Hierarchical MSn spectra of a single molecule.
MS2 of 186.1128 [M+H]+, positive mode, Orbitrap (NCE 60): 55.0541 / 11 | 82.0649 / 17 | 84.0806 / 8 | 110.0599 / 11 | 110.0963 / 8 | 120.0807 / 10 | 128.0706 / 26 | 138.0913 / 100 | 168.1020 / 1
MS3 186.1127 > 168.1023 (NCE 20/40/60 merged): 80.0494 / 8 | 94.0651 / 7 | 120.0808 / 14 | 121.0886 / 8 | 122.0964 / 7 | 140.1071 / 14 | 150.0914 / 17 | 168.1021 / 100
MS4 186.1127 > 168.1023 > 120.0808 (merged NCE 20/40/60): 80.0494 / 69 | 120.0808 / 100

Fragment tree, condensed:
C9H16NO3+ -(H2O)-> C9H14NO2+ -(CH4O2)-> C8H10N+
Empirical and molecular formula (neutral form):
C9H15NO3
Based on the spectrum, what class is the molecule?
Quinuclidones
Propose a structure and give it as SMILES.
O=C1C2CCN(CC2)C1(CO)CO
Give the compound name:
prima-1
